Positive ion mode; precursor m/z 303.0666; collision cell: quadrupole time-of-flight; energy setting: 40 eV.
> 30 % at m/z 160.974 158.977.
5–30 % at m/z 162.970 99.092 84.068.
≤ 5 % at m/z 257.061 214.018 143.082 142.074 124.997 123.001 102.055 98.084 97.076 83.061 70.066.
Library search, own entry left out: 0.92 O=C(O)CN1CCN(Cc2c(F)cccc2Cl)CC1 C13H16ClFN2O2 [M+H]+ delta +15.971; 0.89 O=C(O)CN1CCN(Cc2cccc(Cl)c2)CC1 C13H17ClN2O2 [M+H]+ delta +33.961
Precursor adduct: [M+H]+
Possible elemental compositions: C13H16Cl2N2O2 (+1.5 ppm), C8H18N2O6S2 (-4.3 ppm), C14H10F4O3 (+9.0 ppm); 67 CHNOPSFCl formulas within 10 ppm
Identify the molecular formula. C13H16Cl2N2O2
Give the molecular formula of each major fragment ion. 158.977 C7H5Cl2+; 123.001 C7H4Cl+; 102.055 C4H8NO2+; 99.092 C5H11N2+; 84.068 C4H8N2+; 83.061 C4H7N2+
Q: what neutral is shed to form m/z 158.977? C6H12N2O2
Suggested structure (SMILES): O=C(O)CN1CCN(Cc2cccc(Cl)c2Cl)CC1
